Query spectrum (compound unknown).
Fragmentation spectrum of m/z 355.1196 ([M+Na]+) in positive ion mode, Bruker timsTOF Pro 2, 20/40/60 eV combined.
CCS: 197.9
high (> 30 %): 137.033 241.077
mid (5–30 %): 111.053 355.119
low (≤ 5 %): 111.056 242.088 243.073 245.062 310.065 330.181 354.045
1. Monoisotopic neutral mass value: 332.1307
2. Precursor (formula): C16H20N4NaO2S+
3. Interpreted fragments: 241.077 C12H14N2NaS+, 137.033 C4H6N2NaO2+, 111.053 C3H8N2NaO+
4. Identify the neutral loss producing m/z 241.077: C4H6N2O2
5. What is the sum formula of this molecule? C16H20N4O2S
6. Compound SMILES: CNC(=O)CNC(=O)Nc1nc(C)c(Cc2cccc(C)c2)s1
